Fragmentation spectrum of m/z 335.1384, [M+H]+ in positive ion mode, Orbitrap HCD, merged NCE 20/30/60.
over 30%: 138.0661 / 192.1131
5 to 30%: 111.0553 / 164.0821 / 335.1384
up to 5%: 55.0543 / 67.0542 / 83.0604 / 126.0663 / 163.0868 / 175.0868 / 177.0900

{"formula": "C15H19ClN6O", "smiles": "CN(c1ncc(Cl)cn1)C1CCN(c2nccn(C)c2=O)CC1"}
